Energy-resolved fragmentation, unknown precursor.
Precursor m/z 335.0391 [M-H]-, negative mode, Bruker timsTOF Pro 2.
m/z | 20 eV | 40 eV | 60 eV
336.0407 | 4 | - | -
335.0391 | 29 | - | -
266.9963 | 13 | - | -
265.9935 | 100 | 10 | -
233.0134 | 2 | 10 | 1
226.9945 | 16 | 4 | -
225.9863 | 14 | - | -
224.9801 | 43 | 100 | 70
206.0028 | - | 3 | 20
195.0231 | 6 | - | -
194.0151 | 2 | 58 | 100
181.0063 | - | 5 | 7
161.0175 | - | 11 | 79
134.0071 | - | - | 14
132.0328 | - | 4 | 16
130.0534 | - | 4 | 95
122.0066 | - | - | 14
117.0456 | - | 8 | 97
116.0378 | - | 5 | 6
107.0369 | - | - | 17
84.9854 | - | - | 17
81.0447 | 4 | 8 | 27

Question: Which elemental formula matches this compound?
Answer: C12H12N6O2S2
Question: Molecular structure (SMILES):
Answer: C=CCn1nnnc1SCC1=Nc2ccccc2S(=O)(=O)N1
